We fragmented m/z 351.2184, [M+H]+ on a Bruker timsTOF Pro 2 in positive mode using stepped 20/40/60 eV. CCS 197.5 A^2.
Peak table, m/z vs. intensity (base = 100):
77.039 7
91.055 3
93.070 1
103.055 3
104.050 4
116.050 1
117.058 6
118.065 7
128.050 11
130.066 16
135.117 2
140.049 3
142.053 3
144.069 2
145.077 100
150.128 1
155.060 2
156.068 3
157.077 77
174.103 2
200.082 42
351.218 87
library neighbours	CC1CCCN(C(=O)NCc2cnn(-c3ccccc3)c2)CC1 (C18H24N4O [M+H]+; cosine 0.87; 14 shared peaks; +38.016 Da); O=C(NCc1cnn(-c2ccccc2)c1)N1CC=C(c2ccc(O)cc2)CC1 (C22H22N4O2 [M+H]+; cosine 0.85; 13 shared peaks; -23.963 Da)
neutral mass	350.2107
candidate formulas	C21H26N4O (+1.3 ppm), C13H27F5N4O (+1.8 ppm), C11H27FN10S (-3.9 ppm), C20H30O5 (+5.1 ppm), C16H32FN2O3P (-6.7 ppm); 28 CHNOPSFCl formulas within 10 ppm
formula	C21H26N4O
fragments	200.082 C11H10N3O+, 157.077 C10H9N2+, 145.077 C9H9N2+, 130.066 C9H8N+, 128.050 C9H6N+
smiles	C12CC(NC(=O)NCc3cnn(-c4ccccc4)c3)C(C1)C1CCCC21
